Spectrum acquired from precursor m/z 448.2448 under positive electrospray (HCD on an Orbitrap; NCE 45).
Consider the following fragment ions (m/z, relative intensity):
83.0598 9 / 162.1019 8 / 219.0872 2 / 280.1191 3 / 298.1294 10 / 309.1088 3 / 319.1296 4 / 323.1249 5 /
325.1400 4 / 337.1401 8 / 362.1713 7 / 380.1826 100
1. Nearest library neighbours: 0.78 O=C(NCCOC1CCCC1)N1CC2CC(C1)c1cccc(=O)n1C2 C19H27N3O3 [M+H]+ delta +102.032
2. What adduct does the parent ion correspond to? [M+H]+
3. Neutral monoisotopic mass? 447.2383
4. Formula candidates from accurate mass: C24H37N3OS2 (-0.6 ppm), C24H29N7O2 (-1.7 ppm), C15H37N5O8S (+2.8 ppm), C19H32F3N7S (-3.7 ppm); 60 CHNOPSFCl formulas within 5 ppm
5. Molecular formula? C24H29N7O2
6. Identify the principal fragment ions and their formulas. 380.1826 C19H22N7O2+, 162.1019 C9H12N3+, 83.0598 C4H7N2+
7. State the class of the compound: Piperazines
8. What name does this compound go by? Palbociclib
9. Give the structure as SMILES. CC(=O)c1c(C)c2cnc(Nc3ccc(N4CCNCC4)cn3)nc2n(C2CCCC2)c1=O
